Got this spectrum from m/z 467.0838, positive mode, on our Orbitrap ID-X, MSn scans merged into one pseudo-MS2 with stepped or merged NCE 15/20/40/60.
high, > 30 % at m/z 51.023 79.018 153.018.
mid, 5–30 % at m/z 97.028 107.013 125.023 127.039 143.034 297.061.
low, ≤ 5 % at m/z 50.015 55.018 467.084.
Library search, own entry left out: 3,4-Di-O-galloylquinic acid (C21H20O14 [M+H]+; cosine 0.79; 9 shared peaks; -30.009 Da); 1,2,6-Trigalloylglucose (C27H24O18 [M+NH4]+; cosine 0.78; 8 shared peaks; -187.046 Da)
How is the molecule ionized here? [M+H-H2O]+
Formula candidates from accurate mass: C17H12F4N8O5 (+0.8 ppm), C28H18FO5P (-1.0 ppm), C13H17ClF3N10O3P (+1.6 ppm), C23H23Cl2FO6 (+3.1 ppm), C20H20O14 (+3.7 ppm); 244 CHNOPSFCl formulas within 5 ppm
So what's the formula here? C20H20O14
Note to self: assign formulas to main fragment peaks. 153.018 C7H5O4+; 143.034 C6H7O4+; 79.018 C5H3O+
Neutral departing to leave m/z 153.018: C13H14O9
What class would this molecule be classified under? Benzene and substituted derivatives
Please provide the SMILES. O=C(OCC1OC(O)C(O)(COC(=O)c2cc(O)c(O)c(O)c2)C1O)c1cc(O)c(O)c(O)c1
Which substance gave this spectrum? Hamamelitannin
Occurrence, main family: Hamamelidaceae
